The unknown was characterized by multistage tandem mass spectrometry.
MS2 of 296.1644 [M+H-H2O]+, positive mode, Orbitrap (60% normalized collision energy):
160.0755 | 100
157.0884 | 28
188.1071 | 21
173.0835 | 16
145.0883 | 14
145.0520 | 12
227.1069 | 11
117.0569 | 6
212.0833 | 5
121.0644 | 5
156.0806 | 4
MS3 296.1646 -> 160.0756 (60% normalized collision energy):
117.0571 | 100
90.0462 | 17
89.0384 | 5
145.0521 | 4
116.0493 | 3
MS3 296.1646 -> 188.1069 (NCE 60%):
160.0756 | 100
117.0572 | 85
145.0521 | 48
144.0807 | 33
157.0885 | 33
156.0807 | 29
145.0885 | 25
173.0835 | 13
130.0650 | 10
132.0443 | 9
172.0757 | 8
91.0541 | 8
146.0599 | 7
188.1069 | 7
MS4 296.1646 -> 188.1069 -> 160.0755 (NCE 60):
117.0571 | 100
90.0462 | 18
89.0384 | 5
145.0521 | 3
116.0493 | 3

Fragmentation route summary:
C19H22NO2+ -(C9H12O)-> C10H10NO+
C19H22NO2+ -(C7H8O)-> C12H14NO+ -(C2H4)-> C10H10NO+
Formula	C19H23NO3
Smiles	COc1ccc(C(O)(c2ccc(OC)cc2)C2CCCN2)cc1
